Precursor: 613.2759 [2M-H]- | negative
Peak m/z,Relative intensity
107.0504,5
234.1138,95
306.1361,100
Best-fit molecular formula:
C16H21NO5
Peak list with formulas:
306.1361 C16H20NO5-; 234.1138 C13H16NO3-; 107.0504 C7H7O-
Q: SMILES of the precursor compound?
OC(=O)CCN(C(=O)c1cccc(OC)c1)C1CCOCC1
Instrument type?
Bruker timsTOF Pro 2
Collision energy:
20/40/60 eV combined
Collision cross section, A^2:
242.1
